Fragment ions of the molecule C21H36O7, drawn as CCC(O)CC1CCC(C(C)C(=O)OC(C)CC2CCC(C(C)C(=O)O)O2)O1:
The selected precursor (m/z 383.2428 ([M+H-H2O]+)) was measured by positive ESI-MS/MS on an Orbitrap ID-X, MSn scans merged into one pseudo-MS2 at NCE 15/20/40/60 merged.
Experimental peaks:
55.0542:53[C4H7+] 69.0334:46[C4H5O+] 79.0541:19[C6H7+] 81.0697:37[C6H9+] 93.0697:37[C7H9+] 111.0804:18[C7H11O+] 125.0960:39[C8H13O+] 143.0702:24[C7H11O3+] 167.1067:62[C10H15O2+] 181.1224:100[C11H17O2+] 185.1173:52[C10H17O3+] 199.1329:83[C11H19O3+]
